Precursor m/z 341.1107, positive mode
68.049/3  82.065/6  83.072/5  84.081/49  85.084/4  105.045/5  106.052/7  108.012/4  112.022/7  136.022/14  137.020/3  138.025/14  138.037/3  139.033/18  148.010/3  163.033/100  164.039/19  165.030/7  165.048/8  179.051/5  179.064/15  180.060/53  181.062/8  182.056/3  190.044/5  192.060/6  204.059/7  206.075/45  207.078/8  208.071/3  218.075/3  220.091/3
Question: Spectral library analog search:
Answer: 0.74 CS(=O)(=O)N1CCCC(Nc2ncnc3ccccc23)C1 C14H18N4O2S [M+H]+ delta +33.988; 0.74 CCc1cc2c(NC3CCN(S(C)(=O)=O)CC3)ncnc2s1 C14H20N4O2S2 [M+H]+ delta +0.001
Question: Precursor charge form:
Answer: [M+H]+
Question: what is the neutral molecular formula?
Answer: C14H20N4O2S2
Question: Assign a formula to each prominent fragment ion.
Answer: 206.075 C10H12N3S+, 180.060 C8H10N3S+, 165.048 C8H9N2S+, 163.033 C8H7N2S+, 84.081 C5H10N+
Question: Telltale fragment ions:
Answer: 84.081 = tetrahydropyridinium (piperidine type)
Question: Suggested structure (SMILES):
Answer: Cc1nc(NC2CCN(S(C)(=O)=O)CC2)c2c(C)csc2n1
Question: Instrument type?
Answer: Bruker timsTOF Pro 2
Question: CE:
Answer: 60 eV
Question: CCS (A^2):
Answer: 176.0
